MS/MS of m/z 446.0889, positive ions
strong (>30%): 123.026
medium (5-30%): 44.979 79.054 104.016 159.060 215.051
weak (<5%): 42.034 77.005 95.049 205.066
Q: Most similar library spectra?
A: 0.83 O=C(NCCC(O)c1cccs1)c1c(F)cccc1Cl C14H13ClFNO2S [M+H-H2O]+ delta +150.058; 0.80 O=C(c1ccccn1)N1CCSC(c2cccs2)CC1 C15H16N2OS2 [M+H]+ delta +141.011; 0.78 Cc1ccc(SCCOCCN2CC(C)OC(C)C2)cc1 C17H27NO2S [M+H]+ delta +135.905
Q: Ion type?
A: [M+H]+
Q: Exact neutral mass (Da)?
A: 445.0818
Q: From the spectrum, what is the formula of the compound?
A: C22H20FNO4S2
Q: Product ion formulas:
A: 159.060 C11H8F+; 123.026 C7H7S+; 104.016 C3H6NOS+; 79.054 C6H7+; 44.979 CHS+
Q: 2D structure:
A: O=C(c1cccc(Oc2ccc(F)cc2)c1)N1CCC(c2cccs2)S(=O)(=O)CC1
Q: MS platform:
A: Orbitrap ID-X
Q: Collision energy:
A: NCE 60
